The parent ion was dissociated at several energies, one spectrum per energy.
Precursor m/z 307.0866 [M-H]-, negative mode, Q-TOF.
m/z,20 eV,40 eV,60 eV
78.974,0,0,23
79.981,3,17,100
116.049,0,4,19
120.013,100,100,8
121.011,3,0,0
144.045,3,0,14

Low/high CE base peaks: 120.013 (C3H6NO2S-) / 79.981 (H2NO2S-).
1. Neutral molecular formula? C13H16N4O3S
2. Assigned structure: O=S(=O)(NCc1cn(-c2ccccc2CO)nn1)C1CC1
